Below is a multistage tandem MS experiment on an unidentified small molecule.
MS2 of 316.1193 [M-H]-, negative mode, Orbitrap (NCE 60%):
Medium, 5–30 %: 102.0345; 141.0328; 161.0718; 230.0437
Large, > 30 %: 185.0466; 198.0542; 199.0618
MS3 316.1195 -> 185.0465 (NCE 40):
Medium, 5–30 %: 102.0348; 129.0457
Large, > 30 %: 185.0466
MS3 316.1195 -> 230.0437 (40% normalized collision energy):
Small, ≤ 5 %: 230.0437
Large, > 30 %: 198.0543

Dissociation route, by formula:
C18H14N5O- -(C9H9N)-> C9H5N4O-
Q: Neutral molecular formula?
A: C18H15N5O
Q: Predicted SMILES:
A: O=C1NNc2nc(CN3Cc4ccccc4C3)nc3cccc1c23
